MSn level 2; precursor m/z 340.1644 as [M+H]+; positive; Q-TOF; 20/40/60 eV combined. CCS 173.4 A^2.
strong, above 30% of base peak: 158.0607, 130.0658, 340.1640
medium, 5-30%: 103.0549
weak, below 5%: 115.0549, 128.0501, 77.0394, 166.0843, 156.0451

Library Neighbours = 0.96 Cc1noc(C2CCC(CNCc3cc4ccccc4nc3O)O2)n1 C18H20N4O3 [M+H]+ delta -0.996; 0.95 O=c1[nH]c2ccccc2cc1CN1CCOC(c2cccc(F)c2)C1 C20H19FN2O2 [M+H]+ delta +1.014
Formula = C17H20F3N3O
Rdbe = 8
Smiles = Oc1nc2ccccc2cc1CNCC1CCN(CC(F)(F)F)C1
